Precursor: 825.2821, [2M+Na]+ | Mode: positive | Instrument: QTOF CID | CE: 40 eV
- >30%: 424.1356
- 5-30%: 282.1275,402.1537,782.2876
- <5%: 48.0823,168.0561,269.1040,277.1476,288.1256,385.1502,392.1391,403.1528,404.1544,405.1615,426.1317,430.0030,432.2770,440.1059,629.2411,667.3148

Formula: C22H24FNO3S
